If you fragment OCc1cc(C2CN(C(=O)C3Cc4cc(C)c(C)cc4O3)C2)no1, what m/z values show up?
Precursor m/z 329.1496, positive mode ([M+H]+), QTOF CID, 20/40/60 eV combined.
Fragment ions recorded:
91.055=21.5
119.087=100.0
126.056=16.4
147.082=83.9
155.083=69.4
175.076=9.0
301.156=7.6
329.150=78.9
